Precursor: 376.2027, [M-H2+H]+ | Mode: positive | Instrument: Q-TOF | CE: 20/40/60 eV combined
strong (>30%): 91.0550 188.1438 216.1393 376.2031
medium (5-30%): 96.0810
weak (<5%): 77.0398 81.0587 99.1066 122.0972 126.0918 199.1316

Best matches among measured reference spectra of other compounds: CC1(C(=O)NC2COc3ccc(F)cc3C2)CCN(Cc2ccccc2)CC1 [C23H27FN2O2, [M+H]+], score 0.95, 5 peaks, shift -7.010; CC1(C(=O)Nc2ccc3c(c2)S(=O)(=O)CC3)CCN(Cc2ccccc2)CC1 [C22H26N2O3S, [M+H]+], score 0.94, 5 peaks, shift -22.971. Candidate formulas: C23H27N3O2 (+2.0 ppm), C18H27F4N3O (+5.4 ppm), C17H32ClN3O4 (+7.8 ppm), C16H32N3O5P (+8.3 ppm); 44 CHNOPSFCl formulas within 10 ppm. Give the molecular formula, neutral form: C23H27N3O2. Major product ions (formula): 216.1393 C14H18NO+; 188.1438 C13H18N+; 91.0550 C7H7+. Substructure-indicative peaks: 91.0550 = benzyl/tropylium. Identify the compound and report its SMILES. C1Cc2cc(NC(=O)C3(C)CCN(Cc4ccccc4)CC3)ccc2NC1=O.
